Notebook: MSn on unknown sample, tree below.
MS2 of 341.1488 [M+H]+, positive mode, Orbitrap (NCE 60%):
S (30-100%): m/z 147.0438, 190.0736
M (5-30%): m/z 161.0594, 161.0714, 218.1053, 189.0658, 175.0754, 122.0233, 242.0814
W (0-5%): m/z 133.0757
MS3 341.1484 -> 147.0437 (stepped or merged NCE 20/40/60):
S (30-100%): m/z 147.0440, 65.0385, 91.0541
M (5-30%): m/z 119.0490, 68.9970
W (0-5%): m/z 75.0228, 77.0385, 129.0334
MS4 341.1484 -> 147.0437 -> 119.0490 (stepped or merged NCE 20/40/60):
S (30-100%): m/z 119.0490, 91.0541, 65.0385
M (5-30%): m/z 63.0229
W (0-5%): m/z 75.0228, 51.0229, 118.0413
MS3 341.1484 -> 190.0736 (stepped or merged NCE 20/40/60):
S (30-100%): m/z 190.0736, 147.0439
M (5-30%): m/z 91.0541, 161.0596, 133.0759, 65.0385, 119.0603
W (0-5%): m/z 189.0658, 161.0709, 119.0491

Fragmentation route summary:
C19H21N2O4+ -(C9H11O2)-> C10H10N2O2+
What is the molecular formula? C19H20N2O4
Can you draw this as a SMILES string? CCOc1ccc(-c2n[nH]c(C)c2Oc2cccc(OC)c2)c(O)c1
